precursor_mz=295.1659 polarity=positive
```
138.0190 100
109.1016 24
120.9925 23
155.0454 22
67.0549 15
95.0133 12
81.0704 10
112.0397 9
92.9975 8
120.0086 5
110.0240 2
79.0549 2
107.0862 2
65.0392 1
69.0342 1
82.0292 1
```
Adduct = [M+H]+
Candidate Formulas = C15H22N2O4 (+2.3 ppm), C16H18N6 (-2.3 ppm), C13H27O5P (-3.4 ppm), C12H26N2O4S (-9.2 ppm); 21 CHNOPSFCl formulas within 10 ppm
Formula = C15H22N2O4
Smiles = COCC1(CNC(=O)c2cc(C(N)=O)co2)CCCCC1
Name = N2-{[1-(methoxymethyl)cyclohexyl]methyl}furan-2,4-dicarboxamide
Instrument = Bruker timsTOF Pro 2
Collision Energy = 40 eV
Ccs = 173.4
